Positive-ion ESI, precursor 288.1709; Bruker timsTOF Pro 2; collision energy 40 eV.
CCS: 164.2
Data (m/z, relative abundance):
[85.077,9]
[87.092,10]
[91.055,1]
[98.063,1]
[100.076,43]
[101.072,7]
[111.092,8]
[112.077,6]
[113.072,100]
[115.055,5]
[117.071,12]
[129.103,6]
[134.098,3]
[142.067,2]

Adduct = [M+H]+
Neutral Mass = 287.1634
Precursor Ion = C16H22N3O2+
Fragments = 117.071 C9H9+; 113.072 C5H9N2O+; 100.076 C5H10NO+
Formula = C16H21N3O2
Rdbe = 8
Groups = lactam; urea; benzene ring
Name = 4-methyl-5-oxo-N-[(1R,2S)-2-phenylcyclopropyl]-1,4-diazepane-1-carboxamide
Smiles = CN1CCN(C(=O)NC2CC2c2ccccc2)CCC1=O
